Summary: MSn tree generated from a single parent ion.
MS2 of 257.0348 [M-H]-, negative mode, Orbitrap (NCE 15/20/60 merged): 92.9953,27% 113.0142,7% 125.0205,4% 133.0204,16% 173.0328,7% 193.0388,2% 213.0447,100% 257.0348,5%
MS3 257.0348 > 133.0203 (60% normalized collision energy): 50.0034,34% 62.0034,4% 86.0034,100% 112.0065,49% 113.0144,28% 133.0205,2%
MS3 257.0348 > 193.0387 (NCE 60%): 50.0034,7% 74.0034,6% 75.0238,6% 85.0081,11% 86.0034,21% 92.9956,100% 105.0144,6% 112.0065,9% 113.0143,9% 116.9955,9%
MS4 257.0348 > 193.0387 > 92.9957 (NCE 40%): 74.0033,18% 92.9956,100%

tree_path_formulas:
C8H6F5N2O2- -(CH4F4O2)-> C7H2FN2-
C8H6F5N2O2- -(CHFO2)-> C7H5F4N2-
formula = C8H7F5N2O2
smiles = CCn1nc(C(F)(F)F)c(C(=O)O)c1C(F)F
name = 5-(difluoromethyl)-1-ethyl-3-(trifluoromethyl)-1H-pyrazole-4-carboxylic acid
